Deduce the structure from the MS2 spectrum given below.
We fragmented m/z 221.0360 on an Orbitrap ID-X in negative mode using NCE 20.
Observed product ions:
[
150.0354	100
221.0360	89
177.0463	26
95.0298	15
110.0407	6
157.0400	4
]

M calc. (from [M-H]-): 221.0360 + 1.0073 = 222.0433 Da
9 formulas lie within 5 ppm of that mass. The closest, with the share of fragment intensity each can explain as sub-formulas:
C5H8ClFN6O +0.3 ppm, 2%
C13H6N2O2 +1.6 ppm, 2%
C8H9F3N2S -2.6 ppm, 14%
C10H7FN2O3 -3.6 ppm, 100%
C10H10ClF3 +4.3 ppm, 10%
Second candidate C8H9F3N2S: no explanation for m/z 177.0463. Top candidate C10H7FN2O3: C9H6FN2O-.
Fragments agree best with C10H7FN2O3, which has 8 rings plus double bonds and a -3.6 ppm error.
Subformula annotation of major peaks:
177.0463 C9H6FN2O-, loss of carbon dioxide (CO2)
157.0400 C9H5N2O-, loss of CHFO2
95.0298 C6H4F-, loss of C4H2N2O3
The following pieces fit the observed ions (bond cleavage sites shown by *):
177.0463 *c1nn(-c2ccccc2F)cc1O
157.0400 *c1ccccc1-n1cc(O)c(*)n1
95.0298 *c1ccccc1F
Pretty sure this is 1-(2-fluorophenyl)-4-hydroxy-1H-pyrazole-3-carboxylic acid, C10H7FN2O3, SMILES O=C(O)c1nn(-c2ccccc2F)cc1O.
